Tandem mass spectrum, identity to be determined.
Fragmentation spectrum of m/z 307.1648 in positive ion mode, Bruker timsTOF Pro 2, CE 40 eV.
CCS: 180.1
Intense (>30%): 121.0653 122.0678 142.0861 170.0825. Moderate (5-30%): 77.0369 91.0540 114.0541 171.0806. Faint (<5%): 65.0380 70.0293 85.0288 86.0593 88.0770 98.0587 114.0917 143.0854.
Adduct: [M+H]+
Fragments: 170.0825 C8H12NO3+, 142.0861 C7H12NO2+, 121.0653 C8H9O+, 114.0541 C5H8NO2+, 91.0540 C7H7+
Formula: C16H22N2O4
Rdbe: 7
Smiles: COc1cccc(CNC(=O)CCC(=O)N2CCOCC2)c1
